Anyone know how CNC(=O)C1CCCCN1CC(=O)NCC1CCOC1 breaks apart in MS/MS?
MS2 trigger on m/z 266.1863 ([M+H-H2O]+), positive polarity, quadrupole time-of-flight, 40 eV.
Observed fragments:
[109.0764,100%]
[98.0967,20%]
[137.0715,11%]
[68.0496,4%]
[81.0699,2%]
CCS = 166.2
